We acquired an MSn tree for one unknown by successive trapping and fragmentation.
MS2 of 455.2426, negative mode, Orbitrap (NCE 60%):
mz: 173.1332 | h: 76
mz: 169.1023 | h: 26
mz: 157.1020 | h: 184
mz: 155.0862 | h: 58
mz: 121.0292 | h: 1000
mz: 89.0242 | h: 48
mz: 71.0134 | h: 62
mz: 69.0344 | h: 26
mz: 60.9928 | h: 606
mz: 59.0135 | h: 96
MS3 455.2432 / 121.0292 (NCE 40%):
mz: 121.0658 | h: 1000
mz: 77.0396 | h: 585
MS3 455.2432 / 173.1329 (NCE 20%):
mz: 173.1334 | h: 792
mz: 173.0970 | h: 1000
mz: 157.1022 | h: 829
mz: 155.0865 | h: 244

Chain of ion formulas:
C27H35O6-, minus C20H30O4 gives C7H5O2-
C27H35O6-, minus C14H18O6 gives C13H17-
Question: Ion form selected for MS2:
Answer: [M-H]-
Question: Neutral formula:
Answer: C27H36O6
Question: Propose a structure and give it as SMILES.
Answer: C=C1C(O)C(OC(=O)c2ccccc2)C2C(C)(C(=O)O)CCCC2(C)C1CCC(C)=CCO
Question: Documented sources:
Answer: Scoparia dulcis
